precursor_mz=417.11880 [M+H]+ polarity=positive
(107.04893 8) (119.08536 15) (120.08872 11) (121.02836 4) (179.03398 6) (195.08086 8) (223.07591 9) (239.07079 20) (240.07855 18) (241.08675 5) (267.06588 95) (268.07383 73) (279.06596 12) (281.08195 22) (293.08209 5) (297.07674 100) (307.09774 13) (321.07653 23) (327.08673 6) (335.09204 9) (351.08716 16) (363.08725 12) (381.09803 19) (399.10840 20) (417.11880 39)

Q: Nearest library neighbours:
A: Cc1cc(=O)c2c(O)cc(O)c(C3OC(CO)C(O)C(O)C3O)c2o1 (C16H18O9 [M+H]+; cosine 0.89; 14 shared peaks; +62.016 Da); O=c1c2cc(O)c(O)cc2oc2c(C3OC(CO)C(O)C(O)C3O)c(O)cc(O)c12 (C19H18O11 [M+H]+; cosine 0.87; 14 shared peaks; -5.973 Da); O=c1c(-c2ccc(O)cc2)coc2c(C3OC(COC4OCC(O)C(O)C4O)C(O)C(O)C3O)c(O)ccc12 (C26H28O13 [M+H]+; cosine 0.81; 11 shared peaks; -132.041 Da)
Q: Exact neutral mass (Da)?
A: 416.1107
Q: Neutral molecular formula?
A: C21H20O9
Q: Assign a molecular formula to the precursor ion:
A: C21H21O9+
Q: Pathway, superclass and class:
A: Shikimates and Phenylpropanoids > Isoflavonoids
Q: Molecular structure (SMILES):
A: O=c1c(-c2ccc(O)cc2)coc2c(C3OC(CO)C(O)C(O)C3O)c(O)ccc12
Q: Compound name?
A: Puerarin
Q: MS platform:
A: Orbitrap ID-X
Q: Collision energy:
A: NCE 20/30/60 merged
